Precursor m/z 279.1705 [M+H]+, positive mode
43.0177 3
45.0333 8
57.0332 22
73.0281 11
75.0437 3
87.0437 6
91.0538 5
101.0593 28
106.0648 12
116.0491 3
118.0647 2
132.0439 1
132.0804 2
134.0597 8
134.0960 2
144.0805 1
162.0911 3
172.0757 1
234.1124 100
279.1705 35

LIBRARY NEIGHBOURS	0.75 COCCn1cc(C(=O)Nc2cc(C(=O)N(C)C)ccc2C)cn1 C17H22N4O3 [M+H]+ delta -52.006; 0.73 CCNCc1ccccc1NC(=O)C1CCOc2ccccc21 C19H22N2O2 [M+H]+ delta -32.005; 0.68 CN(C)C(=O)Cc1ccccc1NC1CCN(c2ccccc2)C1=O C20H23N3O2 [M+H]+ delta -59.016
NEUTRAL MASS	278.1630
FORMULA	C15H22N2O3
FRAGMENTS	234.1124 C13H16NO3+, 134.0597 C8H8NO+, 106.0648 C7H8N+, 101.0593 C5H9O2+, 87.0437 C4H7O2+, 73.0281 C3H5O2+, 57.0332 C3H5O+, 45.0333 C2H5O+
NEUTRAL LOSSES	C2H7N (dimethylamine or ethylamine) to 234.1124
DIAGNOSTIC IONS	91.0538 = benzyl/tropylium
SMILES	CCNCc1ccccc1NC(=O)C1OCCOC1C
INSTRUMENT	Orbitrap ID-X
COLLISION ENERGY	merged NCE 20/30/60
